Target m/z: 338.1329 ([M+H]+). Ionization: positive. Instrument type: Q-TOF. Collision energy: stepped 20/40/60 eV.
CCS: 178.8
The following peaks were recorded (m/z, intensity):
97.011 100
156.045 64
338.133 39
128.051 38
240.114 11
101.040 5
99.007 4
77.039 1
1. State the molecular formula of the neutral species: C19H19N3OS
2. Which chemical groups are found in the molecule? amide; tertiary amine; benzene ring; pyridine; piperazine; thiophene
3. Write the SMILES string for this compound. O=C(c1cccc2cccnc12)N1CCN(Cc2cccs2)CC1
